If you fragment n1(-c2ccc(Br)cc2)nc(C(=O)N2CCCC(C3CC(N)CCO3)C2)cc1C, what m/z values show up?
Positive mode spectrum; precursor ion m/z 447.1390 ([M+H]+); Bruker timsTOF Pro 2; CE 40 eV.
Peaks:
74.061(0.02) | 150.128(0.02) | 151.112(0.02) | 184.063(1.00) | 262.982(0.79) | 358.056(0.08) | 374.087(0.09) | 376.068(0.08) | 400.103(0.09) | 429.130(0.03) | 430.115(0.08)
